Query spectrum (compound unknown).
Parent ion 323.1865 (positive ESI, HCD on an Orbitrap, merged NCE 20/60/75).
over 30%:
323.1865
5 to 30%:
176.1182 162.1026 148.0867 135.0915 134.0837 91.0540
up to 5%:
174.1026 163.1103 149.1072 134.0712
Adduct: [M+H]+
Formula: C19H22N4O
Smiles: O=C1CN(c2ncnc3c2CCCC3)CCN1Cc1ccccc1
